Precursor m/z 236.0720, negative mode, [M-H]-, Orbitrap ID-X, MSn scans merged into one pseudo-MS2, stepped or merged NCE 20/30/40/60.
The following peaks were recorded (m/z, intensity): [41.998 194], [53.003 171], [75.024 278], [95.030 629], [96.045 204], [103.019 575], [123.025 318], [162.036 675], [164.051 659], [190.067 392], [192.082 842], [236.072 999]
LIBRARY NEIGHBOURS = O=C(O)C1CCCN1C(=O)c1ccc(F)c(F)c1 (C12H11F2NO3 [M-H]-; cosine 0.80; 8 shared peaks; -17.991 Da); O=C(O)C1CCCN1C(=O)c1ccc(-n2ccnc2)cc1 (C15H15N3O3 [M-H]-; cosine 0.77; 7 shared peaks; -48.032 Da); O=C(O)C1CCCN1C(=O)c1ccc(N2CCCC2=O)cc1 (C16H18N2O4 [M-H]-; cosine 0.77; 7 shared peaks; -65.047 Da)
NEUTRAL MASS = 237.0801
CANDIDATE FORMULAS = C6H13FN5O2P (+0.8 ppm), C12H12FNO3 (-3.6 ppm), C7H15N3O4S (+4.0 ppm); 10 CHNOPSFCl formulas within 5 ppm
FORMULA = C12H12FNO3
PRECURSOR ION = C12H11FNO3-
NAME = 1-(4-fluorobenzoyl)pyrrolidine-2-carboxylic acid
SMILES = O=C(O)C1CCCN1C(=O)c1ccc(F)cc1
